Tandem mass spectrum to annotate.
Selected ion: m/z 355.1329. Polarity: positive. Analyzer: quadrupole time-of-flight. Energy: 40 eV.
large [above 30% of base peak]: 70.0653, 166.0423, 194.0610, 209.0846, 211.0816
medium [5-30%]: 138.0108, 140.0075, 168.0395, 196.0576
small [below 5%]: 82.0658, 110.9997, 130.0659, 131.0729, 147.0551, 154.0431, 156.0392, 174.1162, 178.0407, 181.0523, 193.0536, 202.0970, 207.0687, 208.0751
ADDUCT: [M+H]+
FORMULA: C19H19ClN4O
SMILES: O=c1[nH]c(CN2CCN(c3cccc(Cl)c3)CC2)nc2ccccc12
